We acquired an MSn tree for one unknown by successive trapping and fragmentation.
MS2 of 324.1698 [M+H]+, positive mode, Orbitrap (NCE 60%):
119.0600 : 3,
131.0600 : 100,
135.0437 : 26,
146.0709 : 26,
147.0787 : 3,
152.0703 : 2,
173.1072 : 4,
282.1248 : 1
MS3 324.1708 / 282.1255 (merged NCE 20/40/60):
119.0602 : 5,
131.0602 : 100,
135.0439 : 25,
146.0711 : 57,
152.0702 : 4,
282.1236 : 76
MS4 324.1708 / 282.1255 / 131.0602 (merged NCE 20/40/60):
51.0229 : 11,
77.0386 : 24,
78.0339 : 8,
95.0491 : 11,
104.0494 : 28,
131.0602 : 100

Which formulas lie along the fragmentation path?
C19H22N3O2+, minus C3H6 gives C16H16N3O2+, minus C8H9NO2 gives C8H7N2+
Formula:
C19H21N3O2
Which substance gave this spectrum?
2-METHOXY-N-{[1-(PROPAN-2-YL)-1H-1,3-BENZODIAZOL-5-YL]METHYL}BENZAMIDE
What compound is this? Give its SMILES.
CC(C)n1cnc2cc(CNC(=O)c3ccccc3OC)ccc21
